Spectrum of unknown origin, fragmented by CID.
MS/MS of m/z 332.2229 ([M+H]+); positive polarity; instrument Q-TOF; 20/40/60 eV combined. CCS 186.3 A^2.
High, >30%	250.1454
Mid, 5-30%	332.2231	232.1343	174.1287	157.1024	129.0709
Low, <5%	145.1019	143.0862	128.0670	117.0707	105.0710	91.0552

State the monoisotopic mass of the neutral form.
331.2147
Which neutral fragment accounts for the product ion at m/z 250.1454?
C6H10
Are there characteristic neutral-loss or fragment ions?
91.0552 = benzyl/tropylium
Elemental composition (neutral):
C20H29NO3
Structure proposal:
O=C(COC1CCCCC1)N1CCC(c2ccccc2)C(CO)C1
